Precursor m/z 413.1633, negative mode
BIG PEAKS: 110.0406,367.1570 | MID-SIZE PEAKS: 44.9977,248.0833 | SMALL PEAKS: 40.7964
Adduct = [M+HCOO]-
Formula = C20H21FN4O2
Smiles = c1cccc2c1CCN2C(=O)N1CCC(NC(=O)Nc2ccc(F)cc2)C1
Instrument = Orbitrap ID-X
Collision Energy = NCE 20
